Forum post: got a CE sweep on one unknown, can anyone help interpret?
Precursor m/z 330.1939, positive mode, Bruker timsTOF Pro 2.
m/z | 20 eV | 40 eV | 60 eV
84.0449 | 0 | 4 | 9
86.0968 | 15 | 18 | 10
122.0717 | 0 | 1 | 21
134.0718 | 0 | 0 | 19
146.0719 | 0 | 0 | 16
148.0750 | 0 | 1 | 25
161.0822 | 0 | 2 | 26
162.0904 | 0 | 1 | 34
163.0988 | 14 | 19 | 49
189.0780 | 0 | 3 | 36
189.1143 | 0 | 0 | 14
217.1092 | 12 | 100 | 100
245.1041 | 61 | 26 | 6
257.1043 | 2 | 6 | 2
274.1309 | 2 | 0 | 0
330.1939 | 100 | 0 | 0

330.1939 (C17H24N5O2+) rules the low-energy spectrum, and 217.1092 (C11H13N4O+) rules the high-energy one.
Adduct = [M+H]+
Fragments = 245.1041 C12H13N4O2+; 217.1092 C11H13N4O+; 189.1143 C10H13N4+; 189.0780 C9H9N4O+; 163.0988 C8H11N4+; 161.0822 C8H9N4+; 148.0750 C9H10NO+; 146.0719 C8H8N3+
Formula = C17H23N5O2
Smiles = Cc1nn(C)c2ncc(NC(=O)C3CC(=O)N(CC(C)C)C3)cc12
